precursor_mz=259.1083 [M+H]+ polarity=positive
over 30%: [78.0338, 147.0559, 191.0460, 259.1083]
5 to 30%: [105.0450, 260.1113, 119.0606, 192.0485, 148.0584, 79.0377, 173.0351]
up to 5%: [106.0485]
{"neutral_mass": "258.1004", "candidate_formulas": "C8H20Cl2N4O (-1.5 ppm), C14H14N2O3 (+2.3 ppm), C12H16F2N2S (+3.1 ppm), C8H15N6O2P (+6.3 ppm); 25 CHNOPSFCl formulas within 10 ppm", "formula": "C14H14N2O3", "fragments": "191.0460 C9H7N2O3+, 173.0351 C9H5N2O2+, 147.0559 C8H7N2O+, 119.0606 C7H7N2+", "rdbe": "9", "smiles": "C=C(C)CCOC(=O)c1cnc2ccccn2c1=O", "instrument": "Bruker timsTOF Pro 2", "collision_energy": "20/40/60 eV combined", "ccs": "161.7"}
